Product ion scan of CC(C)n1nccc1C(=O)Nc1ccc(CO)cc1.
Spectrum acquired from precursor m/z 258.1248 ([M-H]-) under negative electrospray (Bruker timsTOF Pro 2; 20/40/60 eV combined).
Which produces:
67.031,26 C3H3N2- / 82.067,6 / 104.051,2 C7H6N- / 118.030,51 C7H4NO- / 120.046,7 C7H6NO- / 148.041,34 C8H6NO2- / 216.078,31 C11H10N3O2- / 258.125,100 C14H16N3O2-.
